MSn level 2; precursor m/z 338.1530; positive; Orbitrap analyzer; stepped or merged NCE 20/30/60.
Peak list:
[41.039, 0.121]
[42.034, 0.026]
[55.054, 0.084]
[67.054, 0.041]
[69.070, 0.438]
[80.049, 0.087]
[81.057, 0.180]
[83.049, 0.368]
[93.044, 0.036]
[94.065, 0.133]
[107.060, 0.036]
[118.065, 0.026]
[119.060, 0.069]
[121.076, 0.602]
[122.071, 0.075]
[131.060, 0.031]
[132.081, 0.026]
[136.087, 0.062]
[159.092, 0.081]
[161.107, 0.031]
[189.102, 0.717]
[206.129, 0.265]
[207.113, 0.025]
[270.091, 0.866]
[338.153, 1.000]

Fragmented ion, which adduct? [M+H]+
Determine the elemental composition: C16H23N3O3S
Which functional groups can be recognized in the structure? aniline nitrogen, sulfonamide, pyridine, pyrrolidine
Proposed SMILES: CC1CC(NS(=O)(=O)c2cccc(N3CC4COCC4C3)n2)C1
